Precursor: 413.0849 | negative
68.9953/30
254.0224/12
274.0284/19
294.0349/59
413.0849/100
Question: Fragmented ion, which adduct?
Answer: [M+Cl]-
Question: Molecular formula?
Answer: C17H16F6N2O
Question: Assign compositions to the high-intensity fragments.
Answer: 68.9953 CF3-
Question: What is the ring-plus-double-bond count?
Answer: 8
Question: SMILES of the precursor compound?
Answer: OC(c1cc(C(F)(F)F)nc2c(C(F)(F)F)cccc12)C1CCCCN1
Question: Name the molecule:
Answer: mefloquine
Question: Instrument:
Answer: Orbitrap ID-X, MSn scans merged into one pseudo-MS2
Question: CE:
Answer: NCE 15/20/40/60 merged
